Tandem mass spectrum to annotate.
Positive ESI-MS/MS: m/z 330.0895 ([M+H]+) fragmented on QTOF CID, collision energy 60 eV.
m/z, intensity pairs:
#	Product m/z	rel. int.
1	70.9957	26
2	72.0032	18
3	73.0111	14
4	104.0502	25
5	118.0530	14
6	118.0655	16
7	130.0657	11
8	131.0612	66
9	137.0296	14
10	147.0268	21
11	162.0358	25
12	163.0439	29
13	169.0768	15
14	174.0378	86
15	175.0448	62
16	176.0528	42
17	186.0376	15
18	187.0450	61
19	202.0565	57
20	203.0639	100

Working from [M+H]+: M = 330.0895 - 1.0073 = 329.0822 Da.
How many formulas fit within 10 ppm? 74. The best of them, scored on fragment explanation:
C14H17F2N3S2 -3.0 ppm, 100%
C16H15N3O3S -3.6 ppm, 100%
C14H14F3N3OS +3.8 ppm, 100%
Although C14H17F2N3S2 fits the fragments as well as C14H14F3N3OS does, the formula is C14H14F3N3OS (+3.8 ppm, RDBE 8).
Here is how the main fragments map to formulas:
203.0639 C11H11N2S+, loss of C3H4F3NO
187.0450 C11H9NS+, loss of C3H6F3N2O
186.0376 C11H8NS+, loss of C3H7F3N2O
176.0528 C10H10NS+, loss of C4H5F3N2O
175.0448 C10H9NS+, loss of C4H6F3N2O
118.0655 C8H8N+, loss of C6H7F3N2OS
118.0530 C7H6N2+, loss of C7H9F3NOS
104.0502 C4H7FNO+, loss of C10H8F2N2S
The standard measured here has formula C14H14F3N3OS and structure Cc1csc(-c2cccc(NCC(=O)NCC(F)(F)F)c2)n1.
